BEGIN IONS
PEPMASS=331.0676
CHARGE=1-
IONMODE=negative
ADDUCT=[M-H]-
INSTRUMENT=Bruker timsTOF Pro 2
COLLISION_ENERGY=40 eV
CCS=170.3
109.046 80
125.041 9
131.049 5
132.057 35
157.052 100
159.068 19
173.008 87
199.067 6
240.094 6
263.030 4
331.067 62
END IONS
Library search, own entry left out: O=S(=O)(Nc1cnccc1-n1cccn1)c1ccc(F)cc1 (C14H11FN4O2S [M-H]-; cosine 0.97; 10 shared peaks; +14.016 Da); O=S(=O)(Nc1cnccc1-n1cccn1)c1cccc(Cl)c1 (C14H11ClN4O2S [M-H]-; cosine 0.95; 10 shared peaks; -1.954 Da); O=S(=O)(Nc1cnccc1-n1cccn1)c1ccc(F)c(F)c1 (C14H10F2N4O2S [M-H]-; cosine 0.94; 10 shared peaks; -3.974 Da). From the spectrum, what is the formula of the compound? C15H13FN4O2S. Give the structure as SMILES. S(=O)(=O)(Nc1cnccc1-n1cccn1)c1ccc(F)c(C)c1.
